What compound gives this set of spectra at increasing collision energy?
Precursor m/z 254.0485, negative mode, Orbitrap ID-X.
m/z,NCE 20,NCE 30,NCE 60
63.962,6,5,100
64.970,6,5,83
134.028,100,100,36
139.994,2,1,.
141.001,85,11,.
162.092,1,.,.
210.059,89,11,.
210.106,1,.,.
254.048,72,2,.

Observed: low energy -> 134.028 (C4H8NO2S-) base peak; high energy -> 63.962 (O2S-) base peak.
ADDUCT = [M-H]-
FRAGMENTS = 210.059 C10H12NO2S-; 141.001 C6H5O2S-; 134.028 C4H8NO2S-; 64.970 HO2S-; 63.962 O2S-
FORMULA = C11H13NO4S
SMILES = O=C(O)c1cccc(S(=O)(=O)N2CCCC2)c1
